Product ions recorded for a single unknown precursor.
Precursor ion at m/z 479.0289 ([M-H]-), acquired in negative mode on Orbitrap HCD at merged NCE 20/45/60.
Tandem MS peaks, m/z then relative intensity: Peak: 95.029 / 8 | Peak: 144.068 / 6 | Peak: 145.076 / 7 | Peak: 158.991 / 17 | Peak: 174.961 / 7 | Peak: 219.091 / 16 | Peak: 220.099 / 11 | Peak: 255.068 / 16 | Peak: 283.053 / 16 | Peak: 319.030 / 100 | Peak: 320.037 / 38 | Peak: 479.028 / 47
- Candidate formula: C21H18ClFN2O4S2
- Molecular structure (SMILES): c1(NS(=O)(=O)c2ccccc2Cl)ccc2c(c1)N(S(=O)(=O)c1ccc(F)cc1)CCC2
